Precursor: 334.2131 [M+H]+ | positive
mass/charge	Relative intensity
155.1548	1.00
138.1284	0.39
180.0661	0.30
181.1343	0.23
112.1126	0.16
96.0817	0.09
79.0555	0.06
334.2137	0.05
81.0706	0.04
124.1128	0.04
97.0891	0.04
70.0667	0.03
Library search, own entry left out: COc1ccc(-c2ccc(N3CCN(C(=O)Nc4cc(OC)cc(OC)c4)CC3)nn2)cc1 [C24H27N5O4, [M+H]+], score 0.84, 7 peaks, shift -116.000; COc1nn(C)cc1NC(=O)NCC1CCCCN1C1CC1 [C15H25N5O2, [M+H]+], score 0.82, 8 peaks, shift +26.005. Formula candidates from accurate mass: C18H27N3O3 (+1.7 ppm), C16H24FN7 (-5.7 ppm), C18H27F4N (-6.4 ppm), C18H30ClF2N (+7.0 ppm), C16H26F3N3O (+9.1 ppm); 18 CHNOPSFCl formulas within 10 ppm. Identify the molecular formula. C18H27N3O3. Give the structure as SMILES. COC(=O)c1c(C)[nH]c(C(=O)NC2CC3CCCC(C2)N3C)c1C. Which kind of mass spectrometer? Bruker timsTOF Pro 2. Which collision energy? 40 eV. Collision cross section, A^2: 191.8.
